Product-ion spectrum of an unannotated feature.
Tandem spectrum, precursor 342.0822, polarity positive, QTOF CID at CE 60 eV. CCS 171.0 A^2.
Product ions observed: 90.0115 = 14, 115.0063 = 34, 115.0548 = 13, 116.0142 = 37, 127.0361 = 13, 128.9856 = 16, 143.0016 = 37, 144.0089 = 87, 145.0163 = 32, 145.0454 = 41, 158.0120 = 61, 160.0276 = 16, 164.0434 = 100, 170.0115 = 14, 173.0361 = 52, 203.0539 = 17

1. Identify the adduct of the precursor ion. [M+H]+
2. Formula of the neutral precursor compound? C15H14ClF2N3O2
3. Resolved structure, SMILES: c1(Cl)cnc(OC)nc1N1CC(O)CC1c1ccc(F)c(F)c1
